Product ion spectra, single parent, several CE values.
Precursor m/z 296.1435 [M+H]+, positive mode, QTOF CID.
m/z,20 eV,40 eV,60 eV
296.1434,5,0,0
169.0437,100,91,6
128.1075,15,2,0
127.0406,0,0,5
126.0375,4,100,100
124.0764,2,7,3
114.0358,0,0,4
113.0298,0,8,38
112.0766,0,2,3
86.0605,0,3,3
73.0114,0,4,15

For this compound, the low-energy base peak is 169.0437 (C7H9N2OS+) and the high-energy base peak is 126.0375 (C6H8NS+).
- Which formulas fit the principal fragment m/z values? 169.0437 C7H9N2OS+, 128.1075 C7H14NO+, 126.0375 C6H8NS+, 113.0298 C5H7NS+
- Which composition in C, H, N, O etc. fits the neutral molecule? C14H21N3O2S
- Structure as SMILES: Cc1csc(CCNC(=O)N2CCOCC2C2CC2)n1
